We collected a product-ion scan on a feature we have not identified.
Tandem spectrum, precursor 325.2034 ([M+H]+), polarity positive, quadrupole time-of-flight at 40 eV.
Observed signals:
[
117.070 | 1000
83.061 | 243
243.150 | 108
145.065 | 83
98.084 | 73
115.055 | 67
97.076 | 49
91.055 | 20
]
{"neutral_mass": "324.1950", "formula": "C19H24N4O", "rdbe": "10", "smiles": "CN1CCN(C(=O)C2(c3ccccc3)CC2)CC1c1nccn1C"}
